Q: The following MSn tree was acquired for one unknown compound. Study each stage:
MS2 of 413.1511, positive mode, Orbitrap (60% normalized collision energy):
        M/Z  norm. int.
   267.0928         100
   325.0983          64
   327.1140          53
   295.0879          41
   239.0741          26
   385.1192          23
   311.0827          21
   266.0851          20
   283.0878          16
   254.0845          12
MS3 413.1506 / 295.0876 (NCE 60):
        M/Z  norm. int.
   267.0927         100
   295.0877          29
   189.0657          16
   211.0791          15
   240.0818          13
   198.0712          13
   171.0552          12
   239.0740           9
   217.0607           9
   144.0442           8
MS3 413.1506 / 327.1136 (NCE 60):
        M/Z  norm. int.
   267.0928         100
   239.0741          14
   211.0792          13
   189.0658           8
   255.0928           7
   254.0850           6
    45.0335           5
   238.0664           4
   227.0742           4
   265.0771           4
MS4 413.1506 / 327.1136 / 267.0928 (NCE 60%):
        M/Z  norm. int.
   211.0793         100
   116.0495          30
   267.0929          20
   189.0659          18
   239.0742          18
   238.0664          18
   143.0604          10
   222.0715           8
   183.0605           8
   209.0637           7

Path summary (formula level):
C22H22FN2O5+, minus C5H10O3 gives C17H12FN2O2+
C22H22FN2O5+, minus C4H6O2 gives C18H16FN2O3+, minus C2H4O2 gives C16H12FN2O+
ADDUCT: [M+H]+
FORMULA: C22H21FN2O5
NAME: ETHYL 2-{[2-(4-FLUOROPHENYL)-6-(2-METHOXYACETAMIDO)QUINOLIN-4-YL]OXY}ACETATE
SMILES: CCOC(=O)COc1cc(-c2ccc(F)cc2)nc2ccc(NC(=O)COC)cc12
